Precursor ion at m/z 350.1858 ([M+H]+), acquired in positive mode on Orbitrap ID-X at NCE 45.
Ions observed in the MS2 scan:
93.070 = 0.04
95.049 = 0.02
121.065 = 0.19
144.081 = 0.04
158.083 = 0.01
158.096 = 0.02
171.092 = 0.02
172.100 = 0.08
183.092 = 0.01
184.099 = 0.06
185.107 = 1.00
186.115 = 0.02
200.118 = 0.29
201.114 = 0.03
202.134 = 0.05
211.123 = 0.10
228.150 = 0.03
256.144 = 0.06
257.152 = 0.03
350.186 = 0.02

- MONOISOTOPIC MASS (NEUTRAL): 349.1790
- Precursor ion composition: C21H24N3O2+
- Key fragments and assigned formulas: 256.144 C15H18N3O+; 200.118 C12H14N3+; 185.107 C12H13N2+; 172.100 C11H12N2+; 121.065 C8H9O+
- What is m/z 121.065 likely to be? C8H9O+
- Identify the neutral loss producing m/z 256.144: C6H6O
- Identify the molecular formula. C21H23N3O2
- Unsaturation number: 12
- Anyone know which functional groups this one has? amide, benzene ring, pyrazole
- Molecular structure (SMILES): CC(Oc1ccccc1)C(=O)NCCc1ccc(-c2cnn(C)c2)cc1
